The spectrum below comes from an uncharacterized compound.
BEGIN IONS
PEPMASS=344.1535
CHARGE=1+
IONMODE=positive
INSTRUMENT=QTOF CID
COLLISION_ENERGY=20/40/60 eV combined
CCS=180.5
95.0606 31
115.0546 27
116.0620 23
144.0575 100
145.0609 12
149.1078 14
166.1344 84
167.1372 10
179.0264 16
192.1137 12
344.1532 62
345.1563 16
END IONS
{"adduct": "[M+H]+", "formula": "C19H22ClN3O", "smiles": "Cn1cc(CC2CCN(C(=O)C3CC3c3ccc(Cl)cc3)C2)cn1"}
